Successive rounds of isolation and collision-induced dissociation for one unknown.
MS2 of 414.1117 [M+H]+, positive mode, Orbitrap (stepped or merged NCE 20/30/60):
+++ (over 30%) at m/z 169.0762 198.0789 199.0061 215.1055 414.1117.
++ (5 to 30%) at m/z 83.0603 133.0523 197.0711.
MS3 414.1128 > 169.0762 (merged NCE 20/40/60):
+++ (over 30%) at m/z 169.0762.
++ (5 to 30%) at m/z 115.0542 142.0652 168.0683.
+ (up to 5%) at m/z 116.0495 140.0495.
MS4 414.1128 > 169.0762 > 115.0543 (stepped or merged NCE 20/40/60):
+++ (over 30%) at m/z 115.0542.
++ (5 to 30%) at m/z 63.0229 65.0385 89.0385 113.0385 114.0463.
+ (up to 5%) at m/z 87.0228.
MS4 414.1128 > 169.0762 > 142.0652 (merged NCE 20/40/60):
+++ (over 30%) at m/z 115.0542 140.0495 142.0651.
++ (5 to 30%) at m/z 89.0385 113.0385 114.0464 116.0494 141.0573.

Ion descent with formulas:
C20H20N3O5S+ -(C9H11NO5S)-> C11H9N2+ -(C2H2N2)-> C9H7+
C20H20N3O5S+ -(C9H11NO5S)-> C11H9N2+ -(CHN)-> C10H8N+
- Predicted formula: C20H19N3O5S
- Can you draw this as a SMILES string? COC(=O)c1ccc(S(=O)(=O)Nc2ccccc2Cc2nc(C3CC3)no2)cc1
